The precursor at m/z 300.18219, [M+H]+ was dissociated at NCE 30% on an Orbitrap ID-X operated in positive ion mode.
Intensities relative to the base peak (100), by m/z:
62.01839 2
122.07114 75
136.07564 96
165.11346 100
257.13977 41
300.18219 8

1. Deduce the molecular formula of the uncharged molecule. C16H21N5O
2. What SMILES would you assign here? Cc1cc(C)c(CNc2ncnc3c2CN(C)CC3)c(=O)[nH]1
